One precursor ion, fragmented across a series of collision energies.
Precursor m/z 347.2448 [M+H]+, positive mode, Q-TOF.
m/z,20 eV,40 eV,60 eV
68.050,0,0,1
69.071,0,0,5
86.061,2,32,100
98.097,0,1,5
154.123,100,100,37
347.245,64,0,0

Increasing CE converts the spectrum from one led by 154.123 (C9H16NO+) to one led by 86.061 (C4H8NO+).
Q: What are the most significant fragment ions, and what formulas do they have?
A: 154.123 C9H16NO+; 86.061 C4H8NO+
Q: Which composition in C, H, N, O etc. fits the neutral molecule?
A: C19H30N4O2
Q: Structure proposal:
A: O=C(C1COCCN1C1CCCC1)N1CCC(Cn2cccn2)CC1
Q: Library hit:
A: 4-cyclopentyl-3-{4-[(1H-pyrazol-1-yl)methyl]piperidine-1-carbonyl}morpholine
